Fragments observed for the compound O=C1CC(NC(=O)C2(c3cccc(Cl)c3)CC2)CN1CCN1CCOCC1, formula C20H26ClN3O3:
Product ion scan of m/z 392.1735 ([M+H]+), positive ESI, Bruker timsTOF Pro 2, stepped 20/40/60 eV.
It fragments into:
82.0657:141[C5H8N+] 110.0606:999[C6H8NO+] 114.0918:36[C6H12NO+] 197.1287:72[C10H17N2O2+] 305.1064:46[C16H18ClN2O2+] 392.1748:878[C20H27ClN3O3+]
Collision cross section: 193.9
